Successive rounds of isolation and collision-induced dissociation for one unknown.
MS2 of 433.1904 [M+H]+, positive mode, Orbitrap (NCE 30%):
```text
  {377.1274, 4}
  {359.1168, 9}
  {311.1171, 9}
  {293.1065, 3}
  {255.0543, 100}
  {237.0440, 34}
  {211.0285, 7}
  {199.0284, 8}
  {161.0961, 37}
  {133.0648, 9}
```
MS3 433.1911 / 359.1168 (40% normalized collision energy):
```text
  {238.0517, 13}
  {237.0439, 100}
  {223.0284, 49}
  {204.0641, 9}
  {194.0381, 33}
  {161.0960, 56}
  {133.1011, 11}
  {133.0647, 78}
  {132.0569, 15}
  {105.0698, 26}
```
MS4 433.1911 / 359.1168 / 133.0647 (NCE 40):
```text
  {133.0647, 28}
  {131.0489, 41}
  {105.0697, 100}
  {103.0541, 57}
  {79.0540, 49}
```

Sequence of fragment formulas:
C21H29N4O4S+, minus C4H10O gives C17H19N4O3S+, minus C8H10N4O2S gives C9H9O+
{"formula": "C21H28N4O4S", "smiles": "CCc1ccc(OCC(O)Cn2c(SC(C)CC)nc3c2c(=O)[nH]c(=O)n3C)cc1"}
